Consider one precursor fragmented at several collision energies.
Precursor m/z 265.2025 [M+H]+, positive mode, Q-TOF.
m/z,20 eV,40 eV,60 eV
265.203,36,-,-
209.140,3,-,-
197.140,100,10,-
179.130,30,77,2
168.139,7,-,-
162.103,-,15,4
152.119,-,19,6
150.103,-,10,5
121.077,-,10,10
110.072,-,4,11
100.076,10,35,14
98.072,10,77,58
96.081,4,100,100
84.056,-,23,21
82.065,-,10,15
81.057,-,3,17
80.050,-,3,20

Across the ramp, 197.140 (C9H17N4O+) is the base peak at the low end and 96.081 (C6H10N+) at the high end.
Major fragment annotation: 197.140 C9H17N4O+; 179.130 C9H15N4+; 162.103 C9H12N3+; 152.119 C8H14N3+; 150.103 C8H12N3+; 121.077 C7H9N2+; 110.072 C5H8N3+; 100.076 C5H10NO+. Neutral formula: C14H24N4O. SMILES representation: CC(C)=CCN1CCCC(O)(Cc2nncn2C)C1.
